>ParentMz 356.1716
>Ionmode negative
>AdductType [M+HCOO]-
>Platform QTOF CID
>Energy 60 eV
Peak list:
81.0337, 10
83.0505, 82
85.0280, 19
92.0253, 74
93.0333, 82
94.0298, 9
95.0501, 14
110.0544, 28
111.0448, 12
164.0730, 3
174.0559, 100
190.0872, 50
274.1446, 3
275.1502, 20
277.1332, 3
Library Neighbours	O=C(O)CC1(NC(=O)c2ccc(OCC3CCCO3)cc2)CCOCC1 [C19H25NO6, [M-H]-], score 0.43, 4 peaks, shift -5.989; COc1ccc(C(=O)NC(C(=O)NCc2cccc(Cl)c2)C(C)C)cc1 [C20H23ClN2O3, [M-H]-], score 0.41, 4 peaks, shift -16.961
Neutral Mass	311.1733
Formula	C16H25NO5
Smiles	CC1(C)C(NC(=O)C2=CC(O)C(O)C(O)C2)C2CCCOC21
Name	(3R,4S,5R)-N-{8,8-dimethyl-2-oxabicyclo[4.2.0]octan-7-yl}-3,4,5-trihydroxycyclohex-1-ene-1-carboxamide
